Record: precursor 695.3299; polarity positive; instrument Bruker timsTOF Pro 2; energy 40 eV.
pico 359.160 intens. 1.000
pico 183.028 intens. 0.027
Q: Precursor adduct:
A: [2M+Na]+
Q: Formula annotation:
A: C18H20N6O
Q: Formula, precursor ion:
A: C36H40N12NaO2+
Q: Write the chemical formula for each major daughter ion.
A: 359.160 C18H20N6NaO+
Q: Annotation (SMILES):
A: O=C(Cc1nc2ncccn2n1)N1CCC(Nc2ccccc2)CC1
